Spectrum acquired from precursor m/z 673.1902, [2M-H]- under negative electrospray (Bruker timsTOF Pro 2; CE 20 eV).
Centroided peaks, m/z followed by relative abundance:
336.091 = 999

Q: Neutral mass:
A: 337.0984
Q: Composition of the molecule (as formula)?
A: C16H19NO5S
Q: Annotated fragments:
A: 336.091 C16H18NO5S-
